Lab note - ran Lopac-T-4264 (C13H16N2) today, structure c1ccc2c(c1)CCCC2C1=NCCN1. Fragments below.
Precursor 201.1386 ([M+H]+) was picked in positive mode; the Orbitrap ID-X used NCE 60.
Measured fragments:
# MZ | Relative | label
44.0493 | 139 | C2H6N+
71.0600 | 528 | C3H7N2+
91.0539 | 368 | C7H7+
116.0618 | 52 | C9H8+
129.0696 | 87 | C10H9+
131.0853 | 999 | C10H11+
173.1073 | 25 | C11H13N2+
201.1387 | 202 | C13H17N2+
